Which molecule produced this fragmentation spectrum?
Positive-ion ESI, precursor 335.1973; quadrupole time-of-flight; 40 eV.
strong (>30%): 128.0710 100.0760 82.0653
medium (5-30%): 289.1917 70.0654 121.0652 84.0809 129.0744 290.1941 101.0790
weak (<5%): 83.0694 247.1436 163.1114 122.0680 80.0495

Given [M+H]+, one obtains M = 335.1973 - 1.0073 = 334.1900 Da.
Tolerance 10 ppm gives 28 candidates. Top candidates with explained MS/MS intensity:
C18H26N2O4 +2.3 ppm, 91%
C11H23FN8O3 +6.9 ppm, 87%
C13H24F2N6O2 -8.5 ppm, 91%
Tied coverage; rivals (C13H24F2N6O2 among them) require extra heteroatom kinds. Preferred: C18H26N2O4, +2.3 ppm, RDBE 7.
Diagnostic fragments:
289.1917 C17H25N2O2+, loss of formic acid (or H2O + CO) (CH2O2)
128.0710 C6H10NO2+, loss of C12H17NO2
100.0760 C5H10NO+, loss of C13H17NO3
82.0653 C5H8N+, loss of C13H19NO4
70.0654 C4H8N+, loss of C14H19NO4; pyrrolinium (proline/pyrrolidine immonium)
Annotation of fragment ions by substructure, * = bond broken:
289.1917 *C1CCCN1CC(=O)NCCc1ccc(OC(C)C)cc1
128.0710 *CN1CCCC1C(=O)O
100.0760 *C(=O)C1CCCN1*
82.0653 *CN1CCCC1*
Confirmed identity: 1-[({2-[4-(propan-2-yloxy)phenyl]ethyl}carbamoyl)methyl]pyrrolidine-2-carboxylic acid, C18H26N2O4, c1cc(OC(C)C)ccc1CCNC(=O)CN1CCCC1C(=O)O
